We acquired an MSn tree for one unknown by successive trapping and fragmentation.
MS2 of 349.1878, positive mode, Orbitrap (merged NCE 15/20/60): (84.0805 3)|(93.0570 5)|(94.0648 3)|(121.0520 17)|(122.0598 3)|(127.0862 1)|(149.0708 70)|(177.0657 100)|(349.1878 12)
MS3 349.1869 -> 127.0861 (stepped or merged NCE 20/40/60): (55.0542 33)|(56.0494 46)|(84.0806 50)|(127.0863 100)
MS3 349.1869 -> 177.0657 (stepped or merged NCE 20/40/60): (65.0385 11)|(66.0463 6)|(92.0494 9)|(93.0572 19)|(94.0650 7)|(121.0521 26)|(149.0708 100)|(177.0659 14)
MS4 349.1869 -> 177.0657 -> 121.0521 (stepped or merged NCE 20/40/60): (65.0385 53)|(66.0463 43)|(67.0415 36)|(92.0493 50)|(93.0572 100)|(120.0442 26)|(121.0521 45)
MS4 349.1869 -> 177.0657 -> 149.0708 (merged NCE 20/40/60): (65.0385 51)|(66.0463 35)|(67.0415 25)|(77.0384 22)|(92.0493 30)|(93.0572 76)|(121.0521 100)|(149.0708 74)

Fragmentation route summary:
C17H25N4O4+ -(C11H14N2O3)-> C6H11N2O+
C17H25N4O4+ -(C8H16N2O2)-> C9H9N2O2+ -(C2H2NO)-> C7H7NO+
C17H25N4O4+ -(C8H16N2O2)-> C9H9N2O2+ -(CO)-> C8H9N2O+
adduct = [M+H]+
formula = C17H24N4O4
smiles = CCOC(=O)N1CCC(NC(=O)Cn2nc(C3CC3)ccc2=O)CC1
